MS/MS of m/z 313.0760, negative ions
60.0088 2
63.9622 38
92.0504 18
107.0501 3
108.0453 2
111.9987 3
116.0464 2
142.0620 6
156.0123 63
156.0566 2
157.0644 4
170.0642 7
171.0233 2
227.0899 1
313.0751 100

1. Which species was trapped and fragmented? [M-H]-
2. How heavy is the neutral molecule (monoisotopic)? 314.0837
3. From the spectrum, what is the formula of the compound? C15H14N4O2S
4. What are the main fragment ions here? 156.0123 C6H6NO2S-, 92.0504 C6H6N-, 63.9622 O2S-
5. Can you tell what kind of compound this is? Azoles / Pyrazoles
6. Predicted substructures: aniline nitrogen, sulfonamide, benzene ring, pyrazole
7. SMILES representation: Nc1ccc(S(=O)(=O)Nc2ccnn2-c2ccccc2)cc1
8. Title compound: sulfaphenazole
9. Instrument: Orbitrap ID-X, MSn scans merged into one pseudo-MS2
10. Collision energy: merged NCE 20/40/45/60
